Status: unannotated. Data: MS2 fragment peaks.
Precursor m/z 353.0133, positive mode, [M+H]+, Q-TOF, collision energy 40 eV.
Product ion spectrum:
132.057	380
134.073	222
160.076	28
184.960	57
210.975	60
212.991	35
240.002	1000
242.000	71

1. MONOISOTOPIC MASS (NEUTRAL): 352.0059
2. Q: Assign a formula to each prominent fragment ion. 240.002 C10H11BrNO+, 212.991 C9H10BrO+, 210.975 C9H8BrO+, 184.960 C7H6BrO+, 134.073 C9H10O+, 132.057 C9H8O+
3. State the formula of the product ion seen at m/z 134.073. C9H10O+
4. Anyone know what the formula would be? C14H13BrN2O4
5. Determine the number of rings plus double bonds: 9
6. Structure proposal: O=C(O)c1coc(CN2CCOc3cc(Br)ccc3C2)n1
7. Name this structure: 2-[(8-bromo-2,3,4,5-tetrahydro-1,4-benzoxazepin-4-yl)methyl]-1,3-oxazole-4-carboxylic acid
